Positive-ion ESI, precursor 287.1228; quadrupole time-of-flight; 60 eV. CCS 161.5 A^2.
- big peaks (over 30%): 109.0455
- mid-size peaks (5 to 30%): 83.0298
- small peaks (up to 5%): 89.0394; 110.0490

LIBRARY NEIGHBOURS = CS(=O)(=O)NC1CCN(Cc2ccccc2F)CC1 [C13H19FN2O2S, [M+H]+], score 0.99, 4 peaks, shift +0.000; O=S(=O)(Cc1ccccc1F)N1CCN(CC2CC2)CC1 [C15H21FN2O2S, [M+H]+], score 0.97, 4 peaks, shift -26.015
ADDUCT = [M+H]+
FORMULA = C13H19FN2O2S
FRAGMENTS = 109.0455 C7H6F+
RDBE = 5
SMILES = N(C1CCN(Cc2ccc(F)cc2)CC1)S(C)(=O)=O
